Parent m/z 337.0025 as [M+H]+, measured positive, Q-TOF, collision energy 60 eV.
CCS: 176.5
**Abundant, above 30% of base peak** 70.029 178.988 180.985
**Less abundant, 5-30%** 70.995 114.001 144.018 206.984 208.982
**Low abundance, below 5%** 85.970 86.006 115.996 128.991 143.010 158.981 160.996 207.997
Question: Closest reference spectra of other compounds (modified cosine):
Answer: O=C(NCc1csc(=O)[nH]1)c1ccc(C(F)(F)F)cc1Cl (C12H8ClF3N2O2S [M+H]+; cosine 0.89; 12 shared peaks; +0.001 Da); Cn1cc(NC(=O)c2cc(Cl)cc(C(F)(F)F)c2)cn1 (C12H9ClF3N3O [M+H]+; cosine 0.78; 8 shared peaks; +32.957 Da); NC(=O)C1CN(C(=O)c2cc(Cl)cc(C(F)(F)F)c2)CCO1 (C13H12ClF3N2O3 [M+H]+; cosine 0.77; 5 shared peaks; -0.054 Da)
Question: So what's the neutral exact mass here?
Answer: 335.9947
Question: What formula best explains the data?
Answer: C12H8ClF3N2O2S
Question: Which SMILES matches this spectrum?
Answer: O=C(NCc1csc(=O)[nH]1)c1cc(Cl)cc(C(F)(F)F)c1
Question: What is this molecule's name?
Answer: 3-chloro-N-[(2-oxo-2,3-dihydro-1,3-thiazol-4-yl)methyl]-5-(trifluoromethyl)benzamide
